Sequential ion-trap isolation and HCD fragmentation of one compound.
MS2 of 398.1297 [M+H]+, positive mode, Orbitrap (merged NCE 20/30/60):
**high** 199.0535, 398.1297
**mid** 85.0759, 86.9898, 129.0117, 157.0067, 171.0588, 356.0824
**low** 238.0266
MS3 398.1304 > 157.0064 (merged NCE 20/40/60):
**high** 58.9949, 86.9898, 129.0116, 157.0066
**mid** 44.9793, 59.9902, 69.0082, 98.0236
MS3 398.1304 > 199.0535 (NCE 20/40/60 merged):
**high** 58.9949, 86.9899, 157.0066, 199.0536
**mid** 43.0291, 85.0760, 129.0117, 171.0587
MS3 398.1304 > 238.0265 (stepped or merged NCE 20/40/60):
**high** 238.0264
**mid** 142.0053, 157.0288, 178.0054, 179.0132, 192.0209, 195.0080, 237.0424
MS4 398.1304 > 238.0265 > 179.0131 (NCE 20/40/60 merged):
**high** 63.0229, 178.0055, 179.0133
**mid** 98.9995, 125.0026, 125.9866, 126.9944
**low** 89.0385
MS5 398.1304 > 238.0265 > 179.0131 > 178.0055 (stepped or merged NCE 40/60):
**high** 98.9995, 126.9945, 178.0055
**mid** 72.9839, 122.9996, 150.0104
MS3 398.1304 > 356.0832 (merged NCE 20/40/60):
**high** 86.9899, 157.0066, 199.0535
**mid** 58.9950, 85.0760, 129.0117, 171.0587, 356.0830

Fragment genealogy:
C18H25ClN3O3S+ -(C10H14ClNO)-> C8H11N2O2S+
C18H25ClN3O3S+ -(C7H16N2S)-> C11H9ClNO3+ -(C2H3O2)-> C9H6ClNO+ -(H)-> C9H5ClNO+
C18H25ClN3O3S+ -(C3H6)-> C15H19ClN3O3S+
1. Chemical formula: C18H24ClN3O3S
2. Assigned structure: COc1ccc(Cl)cc1NC(=O)CC1SC(=NC(C)C)N(C(C)C)C1=O
3. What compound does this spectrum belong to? N-(5-chloro-2-methoxyphenyl)-2-[3-isopropyl-2-(isopropylimino)-4-oxo-1,3-thiazolidin-5-yl]acetamide
